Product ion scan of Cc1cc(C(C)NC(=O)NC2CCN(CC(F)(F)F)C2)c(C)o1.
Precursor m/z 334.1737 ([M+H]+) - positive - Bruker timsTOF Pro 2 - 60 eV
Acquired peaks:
strong (>30%): 110.0218 123.0810 152.0689
medium (5-30%): 81.0708 83.0110 95.0497 95.0861 105.0706 112.0374 150.0535
weak (<5%): 93.0709 167.0436
CCS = 173.8
